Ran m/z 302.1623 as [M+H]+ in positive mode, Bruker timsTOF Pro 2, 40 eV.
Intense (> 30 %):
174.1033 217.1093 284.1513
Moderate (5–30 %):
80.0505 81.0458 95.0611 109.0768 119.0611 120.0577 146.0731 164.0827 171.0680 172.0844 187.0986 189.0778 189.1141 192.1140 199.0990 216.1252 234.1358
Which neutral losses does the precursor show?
H2O (water) to 284.1513
Which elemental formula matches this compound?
C15H19N5O2
Connectivity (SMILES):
OCc1cnc(N2CCCC(c3noc(C4CC4)n3)C2)cn1
Identify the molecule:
{5-[3-(5-cyclopropyl-1,2,4-oxadiazol-3-yl)piperidin-1-yl]pyrazin-2-yl}methanol
